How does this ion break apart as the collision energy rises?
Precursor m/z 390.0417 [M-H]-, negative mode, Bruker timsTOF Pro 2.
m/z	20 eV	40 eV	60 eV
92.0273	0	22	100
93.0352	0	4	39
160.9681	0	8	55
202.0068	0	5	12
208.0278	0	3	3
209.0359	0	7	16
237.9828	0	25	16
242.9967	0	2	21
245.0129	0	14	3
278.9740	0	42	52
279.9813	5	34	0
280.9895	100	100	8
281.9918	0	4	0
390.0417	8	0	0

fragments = 280.9895 C12H7Cl2N2O2-; 278.9740 C12H5Cl2N2O2-; 245.0129 C12H6ClN2O2-; 242.9967 C12H4ClN2O2-; 209.0359 C12H5N2O2-; 160.9681 C5H3Cl2N2-; 93.0352 C6H5O-
formula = C18H15Cl2N3O3
smiles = c1c(OCc2c(C)noc2C)cccc1C(=O)Nc1cc(Cl)c(Cl)cn1
name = N-(4,5-dichloropyridin-2-yl)-3-[(3,5-dimethyl-1,2-oxazol-4-yl)methoxy]benzamide
